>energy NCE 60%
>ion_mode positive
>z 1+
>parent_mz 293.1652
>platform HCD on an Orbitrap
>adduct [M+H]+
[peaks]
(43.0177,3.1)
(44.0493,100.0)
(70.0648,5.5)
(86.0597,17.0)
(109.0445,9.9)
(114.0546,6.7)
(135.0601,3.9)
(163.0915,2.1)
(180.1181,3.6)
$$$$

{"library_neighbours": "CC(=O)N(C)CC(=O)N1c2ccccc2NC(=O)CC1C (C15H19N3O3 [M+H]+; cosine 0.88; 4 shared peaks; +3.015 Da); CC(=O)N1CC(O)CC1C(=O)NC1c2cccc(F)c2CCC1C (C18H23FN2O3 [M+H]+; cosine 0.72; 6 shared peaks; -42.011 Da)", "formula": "C16H21FN2O2", "rdbe": "7", "smiles": "CC(=O)N(C)CC(=O)N1CCCC1Cc1cccc(F)c1"}
